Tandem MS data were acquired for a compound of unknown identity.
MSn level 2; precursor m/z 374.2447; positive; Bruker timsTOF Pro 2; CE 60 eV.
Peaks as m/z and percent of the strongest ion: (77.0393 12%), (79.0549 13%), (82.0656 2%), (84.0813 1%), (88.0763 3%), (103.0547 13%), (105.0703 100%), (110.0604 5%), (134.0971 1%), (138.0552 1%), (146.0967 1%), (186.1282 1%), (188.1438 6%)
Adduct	[M+H]+
Neutral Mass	373.2365
Precursor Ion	C21H32N3O3+
Fragments	188.1438 C13H18N+, 110.0604 C6H8NO+, 105.0703 C8H9+, 103.0547 C8H7+, 79.0549 C6H7+, 77.0393 C6H5+
Diagnostic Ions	77.0393 = phenyl
Formula	C21H31N3O3
Name	1-(2-methoxyethyl)-5-oxo-N-[1-(2-phenylethyl)piperidin-4-yl]pyrrolidine-3-carboxamide
Smiles	COCCN1CC(C(=O)NC2CCN(CCc3ccccc3)CC2)CC1=O
